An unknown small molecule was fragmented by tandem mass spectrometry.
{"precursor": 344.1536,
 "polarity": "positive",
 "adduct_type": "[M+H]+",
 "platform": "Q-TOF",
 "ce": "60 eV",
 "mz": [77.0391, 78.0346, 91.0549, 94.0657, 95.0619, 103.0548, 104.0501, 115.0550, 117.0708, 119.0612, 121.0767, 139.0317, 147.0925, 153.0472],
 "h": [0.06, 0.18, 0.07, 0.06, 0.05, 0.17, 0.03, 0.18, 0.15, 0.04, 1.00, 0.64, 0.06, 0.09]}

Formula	C19H22ClN3O
Smiles	Cc1ccc(CCC(=O)N2CCN(c3ccccn3)CC2)cc1Cl
Name	3-(3-chloro-4-methylphenyl)-1-[4-(pyridin-2-yl)piperazin-1-yl]propan-1-one
